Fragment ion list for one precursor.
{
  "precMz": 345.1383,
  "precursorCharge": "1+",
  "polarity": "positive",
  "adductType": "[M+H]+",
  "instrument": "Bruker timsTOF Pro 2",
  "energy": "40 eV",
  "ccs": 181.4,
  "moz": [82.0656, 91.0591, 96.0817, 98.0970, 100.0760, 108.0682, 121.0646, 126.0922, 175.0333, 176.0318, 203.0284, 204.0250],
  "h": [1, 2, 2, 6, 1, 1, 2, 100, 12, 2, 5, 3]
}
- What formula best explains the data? C17H20N4O2S
- Report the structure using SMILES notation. O=C(Cc1csc(-c2ccccn2)n1)NC1CC1N1CCOCC1
